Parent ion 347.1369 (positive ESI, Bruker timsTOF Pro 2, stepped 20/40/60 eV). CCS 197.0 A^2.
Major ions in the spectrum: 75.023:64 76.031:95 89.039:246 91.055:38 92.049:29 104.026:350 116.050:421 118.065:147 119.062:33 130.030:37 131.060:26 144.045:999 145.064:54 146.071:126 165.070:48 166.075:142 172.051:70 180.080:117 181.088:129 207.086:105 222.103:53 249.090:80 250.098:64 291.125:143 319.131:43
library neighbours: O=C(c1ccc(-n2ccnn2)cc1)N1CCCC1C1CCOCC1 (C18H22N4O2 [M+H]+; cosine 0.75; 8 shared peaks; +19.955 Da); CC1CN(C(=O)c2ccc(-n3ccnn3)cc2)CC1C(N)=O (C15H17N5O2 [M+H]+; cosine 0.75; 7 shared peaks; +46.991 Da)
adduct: [M+H]+
candidate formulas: C10H20F2N4O7 (-1.1 ppm), C17H14N8O (+1.6 ppm), C19H20F2N2S (-5.5 ppm), C14H18N8OS (-8.1 ppm); 79 CHNOPSFCl formulas within 10 ppm
formula: C17H14N8O
fragments: 181.088 C13H11N+, 146.071 C8H8N3+, 118.065 C8H8N+, 116.050 C8H6N+, 89.039 C7H5+
groups: amide, benzene ring
smiles: Cc1cc(NC(=O)c2ccc(-n3ccnn3)cc2)ccc1-n1cnnn1
